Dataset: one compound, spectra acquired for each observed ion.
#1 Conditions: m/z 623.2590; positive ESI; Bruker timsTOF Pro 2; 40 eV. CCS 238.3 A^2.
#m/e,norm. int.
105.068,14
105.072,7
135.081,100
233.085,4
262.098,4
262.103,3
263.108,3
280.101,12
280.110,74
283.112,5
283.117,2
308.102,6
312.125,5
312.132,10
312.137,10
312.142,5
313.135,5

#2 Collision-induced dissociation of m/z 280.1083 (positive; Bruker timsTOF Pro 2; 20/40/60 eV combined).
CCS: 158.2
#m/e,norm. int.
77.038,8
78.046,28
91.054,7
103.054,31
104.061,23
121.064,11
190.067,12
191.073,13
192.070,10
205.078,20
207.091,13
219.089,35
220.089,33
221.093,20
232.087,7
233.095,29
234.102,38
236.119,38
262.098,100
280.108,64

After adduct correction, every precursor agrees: 311.1259 from 623.2590 as [2M+H]+; 311.1272 from 280.1083 as [M+H-CH3OH]+.
Which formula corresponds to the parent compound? C17H17N3O3. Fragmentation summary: from the [2M+H]+ precursor, 280.110 C16H14N3O2+; 262.098 C16H12N3O+; 135.081 C9H11O+. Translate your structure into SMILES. COCc1cccc(CNc2ccc3[nH]nc(C(=O)O)c3c2)c1.
